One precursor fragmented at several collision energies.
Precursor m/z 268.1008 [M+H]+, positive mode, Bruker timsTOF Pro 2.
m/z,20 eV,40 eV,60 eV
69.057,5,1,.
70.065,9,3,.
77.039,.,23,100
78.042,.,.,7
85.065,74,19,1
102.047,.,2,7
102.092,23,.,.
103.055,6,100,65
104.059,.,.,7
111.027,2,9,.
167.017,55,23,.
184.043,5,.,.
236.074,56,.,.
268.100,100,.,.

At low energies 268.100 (C13H18NO3S+) dominates the spectrum; 77.039 (C6H5+) does so at high energies.
1. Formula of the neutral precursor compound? C13H17NO3S
2. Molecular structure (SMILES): COC1CC(NC2CS(=O)(=O)c3ccccc32)C1
